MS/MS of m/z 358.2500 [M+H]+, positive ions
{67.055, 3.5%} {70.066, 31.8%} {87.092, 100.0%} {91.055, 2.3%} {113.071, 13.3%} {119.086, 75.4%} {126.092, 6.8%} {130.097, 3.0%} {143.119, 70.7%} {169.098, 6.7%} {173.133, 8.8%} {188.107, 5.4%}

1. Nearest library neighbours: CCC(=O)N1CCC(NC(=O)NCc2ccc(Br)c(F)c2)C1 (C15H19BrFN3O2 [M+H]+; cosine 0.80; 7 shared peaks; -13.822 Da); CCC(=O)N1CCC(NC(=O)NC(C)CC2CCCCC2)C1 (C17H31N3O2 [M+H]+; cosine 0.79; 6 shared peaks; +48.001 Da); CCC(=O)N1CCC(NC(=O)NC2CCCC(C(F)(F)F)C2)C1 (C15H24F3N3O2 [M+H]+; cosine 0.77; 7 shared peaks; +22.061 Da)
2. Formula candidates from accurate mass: C21H31N3O2 (+3.1 ppm), C18H35N3O2S (-6.4 ppm), C16H29F2N7 (-7.1 ppm), C14H28FN9O (+7.4 ppm); 21 CHNOPSFCl formulas within 10 ppm
3. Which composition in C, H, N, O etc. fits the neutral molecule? C21H31N3O2
4. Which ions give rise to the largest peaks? 143.119 C7H15N2O+; 119.086 C9H11+; 113.071 C5H9N2O+; 87.092 C4H11N2+; 70.066 C4H8N+
5. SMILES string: CCC(=O)N1CCC(NC(=O)NCC2(c3ccc(C)c(C)c3)CCC2)C1
6. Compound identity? 3-{[1-(3,4-dimethylphenyl)cyclobutyl]methyl}-1-(1-propanoylpyrrolidin-3-yl)urea
7. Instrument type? Bruker timsTOF Pro 2
8. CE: 40 eV
9. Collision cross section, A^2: 185.9
